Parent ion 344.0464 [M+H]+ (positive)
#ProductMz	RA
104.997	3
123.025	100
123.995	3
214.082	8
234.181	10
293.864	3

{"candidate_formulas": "C13H14ClN3O4S (-0.7 ppm), C13H20Cl2FNS2 (-2.0 ppm), C9H9F4N5O3S (+8.5 ppm), C15H10FN5S2 (+8.6 ppm), C14H12F2NO5P (-8.7 ppm); 112 CHNOPSFCl formulas within 10 ppm", "formula": "C13H14ClN3O4S", "groups": "amide; sulfone; benzene ring; aryl chloride", "smiles": "Cc1nc(CS(=O)(=O)C(C)C(=O)Nc2ccc(Cl)cc2)no1", "instrument": "Bruker timsTOF Pro 2", "collision_energy": "20 eV", "ccs": "184.4"}
